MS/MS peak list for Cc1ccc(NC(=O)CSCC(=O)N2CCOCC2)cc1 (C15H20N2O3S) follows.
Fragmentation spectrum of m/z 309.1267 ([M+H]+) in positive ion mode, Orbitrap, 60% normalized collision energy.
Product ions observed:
**Intense** 100.075 [C5H10NO+]
**Moderate** 86.060 [C4H8NO+]; 120.080 [C8H10N+]; 174.058 [C7H12NO2S+]
**Faint** 61.010 [C2H5S+]; 88.075 [C4H10NO+]; 146.060 [C9H8NO+]
